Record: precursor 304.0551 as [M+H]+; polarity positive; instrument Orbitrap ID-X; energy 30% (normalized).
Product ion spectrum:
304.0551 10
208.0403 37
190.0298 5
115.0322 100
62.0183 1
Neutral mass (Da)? 303.0478
What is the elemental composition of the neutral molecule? C14H10FN3O2S
Elemental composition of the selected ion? C14H11FN3O2S+
What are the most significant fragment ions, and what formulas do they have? 190.0298 C10H5FNO2+, 115.0322 C4H7N2S+
Compound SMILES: Fc1cccc2c(=O)c(C(=O)Nc3ncc(C)s3)c[nH]c12
